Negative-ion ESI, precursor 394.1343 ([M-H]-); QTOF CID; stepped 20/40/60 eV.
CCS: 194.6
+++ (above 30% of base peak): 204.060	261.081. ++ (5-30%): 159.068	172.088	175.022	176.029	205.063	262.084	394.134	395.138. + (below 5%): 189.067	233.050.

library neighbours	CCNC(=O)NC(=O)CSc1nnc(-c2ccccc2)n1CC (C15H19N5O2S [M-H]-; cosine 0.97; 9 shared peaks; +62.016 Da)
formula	C20H21N5O2S
fragments	261.081 C12H13N4OS-; 233.050 C10H9N4OS-; 204.060 C10H10N3S-; 189.067 C10H9N2O2-; 176.029 C8H6N3S-; 172.088 C10H10N3-
name	1-benzyl-3-{2-[(4-ethyl-5-phenyl-4H-1,2,4-triazol-3-yl)sulfanyl]acetyl}urea
smiles	CCn1c(SCC(=O)NC(=O)NCc2ccccc2)nnc1-c1ccccc1
